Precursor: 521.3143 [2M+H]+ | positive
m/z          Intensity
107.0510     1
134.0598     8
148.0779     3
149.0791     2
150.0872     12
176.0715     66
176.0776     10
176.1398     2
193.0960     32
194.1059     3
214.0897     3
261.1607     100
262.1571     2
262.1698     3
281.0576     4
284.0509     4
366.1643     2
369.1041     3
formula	C15H20N2O2
smiles	CC(=O)Nc1cccc(C(=O)NC2(C)CCC2)c1C
instrument	Bruker timsTOF Pro 2
collision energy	stepped 20/40/60 eV
ccs	223.0
